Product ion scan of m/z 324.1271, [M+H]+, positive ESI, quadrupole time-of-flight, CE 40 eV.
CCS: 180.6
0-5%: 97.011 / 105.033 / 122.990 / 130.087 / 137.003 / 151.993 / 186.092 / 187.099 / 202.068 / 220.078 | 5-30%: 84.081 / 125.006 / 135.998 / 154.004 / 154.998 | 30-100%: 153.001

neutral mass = 323.1191
precursor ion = C16H22NO4S+
fragments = 153.001 C7H5O2S+; 135.998 C7H4OS+; 125.006 C6H5OS+; 122.990 C6H3OS+; 84.081 C5H10N+
diagnostic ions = 105.033 = benzoyl, 84.081 = tetrahydropyridinium (piperidine type)
formula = C16H21NO4S
rdbe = 7
groups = carboxylic acid; amide; benzene ring; piperidine
smiles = CC(C)S(=O)c1ccc(C(=O)N2CCCCC2C(=O)O)cc1
